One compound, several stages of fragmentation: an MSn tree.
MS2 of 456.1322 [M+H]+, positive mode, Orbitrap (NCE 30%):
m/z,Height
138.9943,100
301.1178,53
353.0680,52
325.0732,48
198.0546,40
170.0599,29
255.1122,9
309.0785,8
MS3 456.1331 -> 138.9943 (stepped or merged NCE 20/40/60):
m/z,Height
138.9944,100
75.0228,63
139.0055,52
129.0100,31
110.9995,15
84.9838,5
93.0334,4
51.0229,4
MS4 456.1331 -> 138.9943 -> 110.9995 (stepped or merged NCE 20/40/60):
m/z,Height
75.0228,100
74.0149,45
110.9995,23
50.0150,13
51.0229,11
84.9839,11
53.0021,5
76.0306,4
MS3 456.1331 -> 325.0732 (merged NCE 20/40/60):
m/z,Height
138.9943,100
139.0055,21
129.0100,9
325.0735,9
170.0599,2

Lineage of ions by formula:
C23H23ClN3O5+ -(C16H19N3O4)-> C7H4ClO+ -(CO)-> C6H4Cl+
C23H23ClN3O5+ -(C5H9NO3)-> C18H14ClN2O2+
{"formula": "C23H22ClN3O5", "smiles": "CCC(NC(=O)C(Cc1cc(=O)[nH]c2ccccc12)NC(=O)c1ccc(Cl)cc1)C(=O)O"}
